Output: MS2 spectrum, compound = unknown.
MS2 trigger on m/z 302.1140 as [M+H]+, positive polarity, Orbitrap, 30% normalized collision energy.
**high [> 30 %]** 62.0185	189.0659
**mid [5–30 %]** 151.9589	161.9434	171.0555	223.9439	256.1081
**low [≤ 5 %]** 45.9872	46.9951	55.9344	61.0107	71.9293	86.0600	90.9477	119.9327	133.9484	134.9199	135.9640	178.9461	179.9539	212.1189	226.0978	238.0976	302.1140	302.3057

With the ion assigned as [M+H]+, the free molecule has mass 302.1140 - 1.0073 = 301.1067.
Within 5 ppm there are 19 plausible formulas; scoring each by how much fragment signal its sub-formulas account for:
C7H17ClFN7O3 +0.6 ppm, 63%
C15H15N3O4 +1.6 ppm, 63%
C9H16N7O3P +5.0 ppm, 57%
Parsimony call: C15H15N3O4 (+1.6 ppm, RDBE 10) beats C7H17ClFN7O3, which covers the fragments equally but needs more heteroatom kinds.
Diagnostic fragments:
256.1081 C14H14N3O2+, loss of formic acid (or H2O + CO) (CH2O2)
238.0976 C14H12N3O+, loss of CH4O3
171.0555 C10H7N2O+, loss of C5H9NO3
86.0600 C4H8NO+, loss of C11H8N2O3
Fragmentation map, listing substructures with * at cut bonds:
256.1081 *C1(NC(=O)c2ccn(-c3ccccc3)n2)CCOC1
171.0555 *C(=O)c1ccn(-c2ccccc2)n1
86.0600 *NC1(*)CCOC1
The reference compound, O=C(NC1(C(=O)O)CCOC1)c1ccn(-c2ccccc2)n1, has the formula C15H15N3O4.
